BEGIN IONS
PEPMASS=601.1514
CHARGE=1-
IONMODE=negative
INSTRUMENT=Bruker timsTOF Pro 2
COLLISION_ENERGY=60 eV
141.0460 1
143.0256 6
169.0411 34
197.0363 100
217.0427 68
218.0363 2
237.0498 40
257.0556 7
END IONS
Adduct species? [2M-H]-. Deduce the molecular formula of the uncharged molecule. C11H10F3N5O2. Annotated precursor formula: C22H19F6N10O4-. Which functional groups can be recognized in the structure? amide, benzene ring, trifluoromethyl. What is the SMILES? O=C(CCC(F)(F)F)Nc1ccc(-n2nn[nH]c2=O)cc1. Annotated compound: 4,4,4-trifluoro-N-[4-(5-oxo-4,5-dihydro-1H-1,2,3,4-tetrazol-1-yl)phenyl]butanamide.
